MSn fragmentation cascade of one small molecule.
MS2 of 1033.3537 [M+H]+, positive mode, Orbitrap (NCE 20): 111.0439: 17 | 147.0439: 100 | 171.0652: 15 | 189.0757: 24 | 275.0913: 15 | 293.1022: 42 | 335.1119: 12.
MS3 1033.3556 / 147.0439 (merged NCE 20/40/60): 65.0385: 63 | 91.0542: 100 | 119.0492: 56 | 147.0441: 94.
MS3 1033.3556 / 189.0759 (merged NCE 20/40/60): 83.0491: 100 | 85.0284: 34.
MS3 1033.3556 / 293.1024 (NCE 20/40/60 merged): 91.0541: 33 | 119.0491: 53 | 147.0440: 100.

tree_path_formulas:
C49H61O24+, minus C40H54O22 gives C9H7O2+
C49H61O24+, minus C41H48O19 gives C8H13O5+
FORMULA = C49H60O24
SMILES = O1C(CO)C(O)C(O)C1Oc1cc(O)c(C2OC(C)C(OC3OC(C)C(OC4OC(C)C(OC(C)=O)C(O)C4O)C(OC(=O)C=Cc4ccc(O)cc4)C3O)C(O)C2O)c(O)c1C(=O)CCc1ccc(O)cc1
